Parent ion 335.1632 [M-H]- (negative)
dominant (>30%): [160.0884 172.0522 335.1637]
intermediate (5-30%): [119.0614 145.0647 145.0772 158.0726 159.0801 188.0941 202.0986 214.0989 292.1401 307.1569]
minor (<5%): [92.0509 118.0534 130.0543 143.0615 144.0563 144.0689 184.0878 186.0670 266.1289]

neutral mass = 336.1699
candidate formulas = C18H20N6O (+1.8 ppm), C16H25N4O2P (-3.1 ppm), C10H24N8O3S (+3.8 ppm); 41 CHNOPSFCl formulas within 10 ppm
formula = C18H20N6O
fragments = 188.0941 C9H10N5-, 159.0801 C11H11O-, 158.0726 C9H8N3-, 145.0772 C9H9N2-, 145.0647 C10H9O-, 143.0615 C9H7N2-, 92.0509 C6H6N-
groups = amide, benzene ring, pyridine
smiles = Cc1ccc(NC(=O)CCCc2ccccn2)cc1-n1nnnc1C
instrument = Bruker timsTOF Pro 2
collision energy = 20/40/60 eV combined
ccs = 186.8
